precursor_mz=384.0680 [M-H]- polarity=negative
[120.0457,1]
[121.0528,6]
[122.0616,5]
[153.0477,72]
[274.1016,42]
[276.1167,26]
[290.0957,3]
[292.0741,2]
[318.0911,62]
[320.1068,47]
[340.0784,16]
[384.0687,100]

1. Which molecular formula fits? C17H20ClNO5S
2. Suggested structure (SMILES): CC(C)(C(=O)N1CC2(C1)C(C(=O)O)CCS2(=O)=O)c1cccc(Cl)c1
3. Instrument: Bruker timsTOF Pro 2
4. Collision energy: 20 eV
5. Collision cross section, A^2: 186.2
